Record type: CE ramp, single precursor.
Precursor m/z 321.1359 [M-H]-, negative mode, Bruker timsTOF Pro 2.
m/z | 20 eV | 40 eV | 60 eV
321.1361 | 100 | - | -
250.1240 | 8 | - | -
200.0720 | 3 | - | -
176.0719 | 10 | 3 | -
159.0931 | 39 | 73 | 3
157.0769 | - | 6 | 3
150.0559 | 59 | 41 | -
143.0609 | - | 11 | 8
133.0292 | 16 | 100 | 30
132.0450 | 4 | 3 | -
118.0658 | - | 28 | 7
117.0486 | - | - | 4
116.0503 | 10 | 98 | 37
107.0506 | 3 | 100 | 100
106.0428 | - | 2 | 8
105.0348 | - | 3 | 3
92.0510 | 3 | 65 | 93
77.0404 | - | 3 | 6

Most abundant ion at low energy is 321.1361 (C18H17N4O2-); at high energy it is 107.0506 (C7H7O-).
Molecular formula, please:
C18H18N4O2
Which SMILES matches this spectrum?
c1ccccc1-n1cc(C(C)NC(=O)Cc2ccccc2O)nn1
